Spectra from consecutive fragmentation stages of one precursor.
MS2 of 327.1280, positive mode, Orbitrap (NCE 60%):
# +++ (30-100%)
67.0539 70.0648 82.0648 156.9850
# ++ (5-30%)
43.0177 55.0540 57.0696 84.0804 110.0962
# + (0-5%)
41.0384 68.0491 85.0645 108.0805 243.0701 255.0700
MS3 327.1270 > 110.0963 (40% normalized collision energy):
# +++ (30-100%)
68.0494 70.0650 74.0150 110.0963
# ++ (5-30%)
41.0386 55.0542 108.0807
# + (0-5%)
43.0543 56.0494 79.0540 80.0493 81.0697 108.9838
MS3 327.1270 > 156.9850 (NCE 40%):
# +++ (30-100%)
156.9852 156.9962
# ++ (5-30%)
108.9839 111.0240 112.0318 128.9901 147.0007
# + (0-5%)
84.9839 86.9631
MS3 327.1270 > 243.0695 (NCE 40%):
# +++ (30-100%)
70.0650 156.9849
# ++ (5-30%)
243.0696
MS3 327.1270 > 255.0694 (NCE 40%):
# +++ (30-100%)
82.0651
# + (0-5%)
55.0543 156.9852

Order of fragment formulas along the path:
C16H21ClFN2O2+ -(C9H9ClFNO2)-> C7H12N+
C16H21ClFN2O2+ -(C9H18N2O)-> C7H3ClFO+
C16H21ClFN2O2+ -(C5H8O)-> C11H13ClFN2O+
C16H21ClFN2O2+ -(C4H8O)-> C12H13ClFN2O+
adduct: [M+H]+
formula: C16H20ClFN2O2
smiles: O=C(NC1CCN(C2CCOCC2)C1)c1ccc(F)cc1Cl
